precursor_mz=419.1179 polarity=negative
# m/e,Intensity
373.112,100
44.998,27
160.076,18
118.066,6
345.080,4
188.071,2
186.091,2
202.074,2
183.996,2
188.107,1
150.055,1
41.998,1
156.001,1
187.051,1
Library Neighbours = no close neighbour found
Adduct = [M+HCOO]-
Neutral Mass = 374.1197
Candidate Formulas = C20H20ClFN2O2 (-0.1 ppm), C15H23ClF4N2S (-2.6 ppm), C15H23ClN4O3S (+4.7 ppm); 61 CHNOPSFCl formulas within 5 ppm
Formula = C20H20ClFN2O2
Fragments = 373.112 C20H19ClFN2O2-, 118.066 C8H8N-
Neutral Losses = CH2O2 (formic acid from the adduct) to 373.112
Groups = amide; benzene ring; aryl fluoride; aryl chloride
Smiles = CC(=O)Nc1ccc(C2(C(=O)NCc3ccc(F)c(Cl)c3)CCC2)cc1
Name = N-[(3-CHLORO-4-FLUOROPHENYL)METHYL]-1-(4-ACETAMIDOPHENYL)CYCLOBUTANE-1-CARBOXAMIDE
Instrument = Orbitrap ID-X
Collision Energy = stepped or merged NCE 15/20/60
